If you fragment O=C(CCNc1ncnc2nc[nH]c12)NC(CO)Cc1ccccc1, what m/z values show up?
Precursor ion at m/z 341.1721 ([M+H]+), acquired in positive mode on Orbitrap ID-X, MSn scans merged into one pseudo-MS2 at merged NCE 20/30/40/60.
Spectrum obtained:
Peak m/z | 55.018 | 91.054 | 92.024 | 115.054 | 117.070 | 119.035 | 136.062 | 148.062 | 188.107 | 190.072 | 206.118 | 341.172
Rel. Int. | 14 | 17 | 13 | 17 | 40 | 29 | 93 | 91 | 44 | 100 | 9 | 31
